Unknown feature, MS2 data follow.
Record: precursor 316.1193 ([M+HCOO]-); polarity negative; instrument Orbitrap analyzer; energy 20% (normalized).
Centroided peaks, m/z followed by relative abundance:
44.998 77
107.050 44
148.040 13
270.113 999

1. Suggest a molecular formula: C16H17NO3
2. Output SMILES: COc1cccc(CNC(=O)Cc2cccc(O)c2)c1
